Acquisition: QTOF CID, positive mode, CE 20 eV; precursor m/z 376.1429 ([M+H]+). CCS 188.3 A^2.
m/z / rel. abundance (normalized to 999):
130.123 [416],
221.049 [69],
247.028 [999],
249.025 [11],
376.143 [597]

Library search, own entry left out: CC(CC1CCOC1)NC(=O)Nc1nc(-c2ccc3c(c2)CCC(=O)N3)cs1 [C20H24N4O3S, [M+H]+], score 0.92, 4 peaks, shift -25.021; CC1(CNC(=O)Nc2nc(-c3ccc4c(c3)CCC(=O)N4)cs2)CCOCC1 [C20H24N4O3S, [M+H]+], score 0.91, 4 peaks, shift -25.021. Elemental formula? C19H22ClN3O3. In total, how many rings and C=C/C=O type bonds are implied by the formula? 10. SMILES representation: CCC1(CO)CCCN1C(=O)Nc1ccnc(Oc2ccccc2Cl)c1.
